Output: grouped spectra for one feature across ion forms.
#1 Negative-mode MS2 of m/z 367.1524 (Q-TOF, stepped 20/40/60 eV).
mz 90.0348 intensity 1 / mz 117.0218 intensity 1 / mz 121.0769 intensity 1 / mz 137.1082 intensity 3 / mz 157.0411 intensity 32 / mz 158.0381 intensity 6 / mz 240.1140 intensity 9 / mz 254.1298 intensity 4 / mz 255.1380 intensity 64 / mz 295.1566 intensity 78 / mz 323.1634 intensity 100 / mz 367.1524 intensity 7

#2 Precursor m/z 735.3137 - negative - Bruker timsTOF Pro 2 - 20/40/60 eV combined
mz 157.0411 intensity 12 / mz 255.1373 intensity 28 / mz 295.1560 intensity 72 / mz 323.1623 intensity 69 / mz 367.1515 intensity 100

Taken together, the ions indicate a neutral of 368.1597 from 367.1524 as [M-H]-; 368.1605 from 735.3137 as [2M-H]-.
FORMULA: C18H20N6O3
FRAGMENTS: from the [2M-H]- precursor, 367.1515 C18H19N6O3-; 323.1623 C17H19N6O-; 157.0411 C9H5N2O-
SMILES: Cn1nc(C(C)(C)C)cc1C(=O)Nc1cccc(-n2cc(C(=O)O)nn2)c1
